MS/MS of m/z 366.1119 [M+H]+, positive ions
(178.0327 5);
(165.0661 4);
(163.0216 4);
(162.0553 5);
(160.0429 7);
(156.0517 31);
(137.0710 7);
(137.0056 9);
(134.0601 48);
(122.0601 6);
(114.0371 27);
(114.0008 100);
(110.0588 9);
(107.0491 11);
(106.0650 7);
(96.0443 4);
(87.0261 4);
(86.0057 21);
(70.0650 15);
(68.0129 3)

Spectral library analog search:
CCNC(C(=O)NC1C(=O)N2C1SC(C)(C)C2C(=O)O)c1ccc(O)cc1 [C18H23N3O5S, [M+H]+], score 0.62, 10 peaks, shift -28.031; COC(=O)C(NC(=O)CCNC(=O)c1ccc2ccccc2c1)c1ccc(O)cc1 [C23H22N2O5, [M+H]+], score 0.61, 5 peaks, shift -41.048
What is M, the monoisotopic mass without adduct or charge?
365.1045
Formula:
C16H19N3O5S
What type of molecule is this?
Beta lactams
Structural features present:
carboxylic acid, amide, lactam, phenol, primary amine, thioether, benzene ring
Annotation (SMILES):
CC1(C)SC2C(NC(=O)C(N)c3ccc(O)cc3)C(=O)N2C1C(=O)O
Annotated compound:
amoxicillin
Documented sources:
Podophyllum peltatum, Arundo donax
Which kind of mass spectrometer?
Orbitrap ID-X
CE:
NCE 60
